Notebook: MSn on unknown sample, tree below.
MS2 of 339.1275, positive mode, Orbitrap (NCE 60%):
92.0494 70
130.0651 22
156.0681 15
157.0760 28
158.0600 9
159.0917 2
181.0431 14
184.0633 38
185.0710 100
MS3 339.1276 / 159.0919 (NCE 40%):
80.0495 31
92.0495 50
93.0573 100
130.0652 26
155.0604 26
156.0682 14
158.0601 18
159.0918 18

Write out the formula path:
C18H19N4OS+, minus C8H8N2OS gives C10H11N2+
1. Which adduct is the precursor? [M+H]+
2. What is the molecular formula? C18H18N4OS
3. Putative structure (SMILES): n1ccc(Cn2cccc2C(=O)Nc2nc3c(s2)CCCC3)cc1
